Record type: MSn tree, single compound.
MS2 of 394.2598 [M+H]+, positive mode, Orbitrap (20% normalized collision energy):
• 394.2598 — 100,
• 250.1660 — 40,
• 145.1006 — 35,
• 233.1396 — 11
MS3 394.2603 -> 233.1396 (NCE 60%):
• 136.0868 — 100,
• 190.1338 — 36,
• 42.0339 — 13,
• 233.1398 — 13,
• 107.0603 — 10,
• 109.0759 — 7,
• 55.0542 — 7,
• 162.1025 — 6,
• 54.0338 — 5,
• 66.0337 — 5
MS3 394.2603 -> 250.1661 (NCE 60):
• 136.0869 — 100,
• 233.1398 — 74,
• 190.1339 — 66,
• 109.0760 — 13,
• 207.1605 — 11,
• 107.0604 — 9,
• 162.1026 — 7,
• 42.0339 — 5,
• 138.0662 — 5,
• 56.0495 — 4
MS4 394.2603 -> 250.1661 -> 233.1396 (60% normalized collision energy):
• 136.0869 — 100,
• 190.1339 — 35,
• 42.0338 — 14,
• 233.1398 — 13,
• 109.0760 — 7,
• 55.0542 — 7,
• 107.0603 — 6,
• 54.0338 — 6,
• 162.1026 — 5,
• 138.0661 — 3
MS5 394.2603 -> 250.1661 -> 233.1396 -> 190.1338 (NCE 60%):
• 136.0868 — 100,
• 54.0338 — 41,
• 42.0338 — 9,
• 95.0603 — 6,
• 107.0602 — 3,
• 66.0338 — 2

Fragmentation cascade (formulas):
C23H32N5O+ -(C11H15N)-> C12H17N4O+
C23H32N5O+ -(C11H12)-> C12H20N5O+ -(H3N)-> C12H17N4O+ -(CHNO)-> C11H16N3+
Formula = C23H31N5O
Smiles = Cc1ccc2c(c1)C(NC(=O)NC1CCN(c3cc(C)nc(C)n3)CC1)CCC2
